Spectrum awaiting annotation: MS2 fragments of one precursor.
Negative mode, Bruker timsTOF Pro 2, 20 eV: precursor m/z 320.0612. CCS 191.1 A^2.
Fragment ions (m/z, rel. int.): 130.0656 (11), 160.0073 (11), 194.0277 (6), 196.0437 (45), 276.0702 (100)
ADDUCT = [M-H]-
FORMULA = C15H15NO5S
SMILES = Cc1oc(C(=O)O)cc1S(=O)(=O)NC1CCc2ccccc21
